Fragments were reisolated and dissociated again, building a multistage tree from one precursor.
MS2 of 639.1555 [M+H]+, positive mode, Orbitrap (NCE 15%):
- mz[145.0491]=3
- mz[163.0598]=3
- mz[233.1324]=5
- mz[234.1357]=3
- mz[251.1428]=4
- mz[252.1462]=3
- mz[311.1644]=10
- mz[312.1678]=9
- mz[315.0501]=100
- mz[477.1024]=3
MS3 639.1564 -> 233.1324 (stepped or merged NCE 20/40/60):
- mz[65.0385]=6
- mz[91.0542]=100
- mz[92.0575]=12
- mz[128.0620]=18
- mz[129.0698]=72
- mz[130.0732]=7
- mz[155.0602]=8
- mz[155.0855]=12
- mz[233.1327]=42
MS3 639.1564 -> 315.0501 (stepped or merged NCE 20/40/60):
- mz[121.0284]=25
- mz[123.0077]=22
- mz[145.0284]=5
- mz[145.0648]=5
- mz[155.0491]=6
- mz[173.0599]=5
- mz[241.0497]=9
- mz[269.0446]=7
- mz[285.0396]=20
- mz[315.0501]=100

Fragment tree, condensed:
C28H31O17+ -(C12H20O10)-> C16H11O7+
formula	C28H30O17
class	Flavonoids / Flavonoid glycosides
smiles	O=c1c(OC2OC(CO)C(O)C(O)C2OC2OC(CO)C(O)C(O)C2O)c(-c2ccc(O)cc2)oc2cc3c(c(O)c12)OCO3
